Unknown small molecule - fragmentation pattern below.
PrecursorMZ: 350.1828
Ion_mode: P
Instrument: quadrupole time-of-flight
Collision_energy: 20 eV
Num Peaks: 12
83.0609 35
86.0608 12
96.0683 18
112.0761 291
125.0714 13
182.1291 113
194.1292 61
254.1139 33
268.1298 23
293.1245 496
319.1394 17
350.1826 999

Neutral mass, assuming [M+H]+: 350.1828 - 1.0073 = 349.1755 Da.
Formula: C16H23N5O4, +1.5 ppm, RDBE 8 (one of 33 candidates at 10 ppm).
The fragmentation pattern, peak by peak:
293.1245 C13H17N4O4+, loss of C3H7N
254.1139 C11H16N3O4+, loss of C5H8N2
194.1292 C10H16N3O+, loss of C6H8N2O3
182.1291 C9H16N3O+, loss of C7H8N2O3
112.0761 C6H10NO+, loss of C10H14N4O3
83.0609 C4H7N2+, loss of C12H17N3O4
Substructures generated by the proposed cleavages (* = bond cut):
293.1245 *OC(CNC(=O)c1cc(COC)on1)C(*)c1cncn1C
194.1292 *CC1OCCN(C)C1c1cncn1C
182.1291 *C1OCCN(C)C1c1cncn1C
112.0761 *CC1OCCN(C)C1*
We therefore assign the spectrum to COCc1cc(C(=O)NCC2OCCN(C)C2c2cncn2C)no1, a compound of formula C16H23N5O4.
